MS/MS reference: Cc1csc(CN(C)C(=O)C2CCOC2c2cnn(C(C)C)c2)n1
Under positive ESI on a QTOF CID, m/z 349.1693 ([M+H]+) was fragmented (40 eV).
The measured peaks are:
#ProductMz,Int. (%),annotation
69.034,7,C4H5O+
81.045,19,C4H5N2+
95.024,6,C4H3N2O+
95.061,7,C5H7N2+
97.029,78,C5H5O2+
100.022,68,C4H6NS+
109.076,16,C6H9N2+
112.022,100,C5H6NS+
119.061,38,C7H7N2+
123.092,16,C7H11N2+
137.071,63,C7H9N2O+
143.064,18,C6H11N2S+
147.056,14,C8H7N2O+
161.106,6,C10H13N2+
165.066,39,C8H9N2O2+
207.112,19,C11H15N2O2+
